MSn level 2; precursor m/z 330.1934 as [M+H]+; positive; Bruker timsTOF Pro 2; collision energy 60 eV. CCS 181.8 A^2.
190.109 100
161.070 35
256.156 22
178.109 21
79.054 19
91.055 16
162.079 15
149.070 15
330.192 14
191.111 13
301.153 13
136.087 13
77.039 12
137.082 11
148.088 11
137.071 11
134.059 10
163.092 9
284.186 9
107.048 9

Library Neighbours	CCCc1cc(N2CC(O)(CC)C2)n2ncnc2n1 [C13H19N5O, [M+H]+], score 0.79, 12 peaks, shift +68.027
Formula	C17H23N5O2
Fragments	301.153 C15H19N5O2+, 256.156 C14H18N5+, 190.109 C9H12N5+, 178.109 C8H12N5+, 162.079 C7H8N5+, 91.055 C7H7+, 79.054 C6H7+, 77.039 C6H5+
Smiles	O=C(O)C12CCCCC1CN(c1cc(CCC)nc3ncnn13)C2
